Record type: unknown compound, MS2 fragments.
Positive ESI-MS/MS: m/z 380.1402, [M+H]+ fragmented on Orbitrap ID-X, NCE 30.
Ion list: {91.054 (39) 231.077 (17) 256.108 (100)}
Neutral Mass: 379.1332
Fragments: 256.108 C14H14N3O2+, 91.054 C7H7+
Diagnostic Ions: 91.054 = benzyl/tropylium
Formula: C21H18FN3O3
Smiles: O=C(c1cnc(OCc2ccccc2)cn1)N1CCOc2cccc(F)c2C1
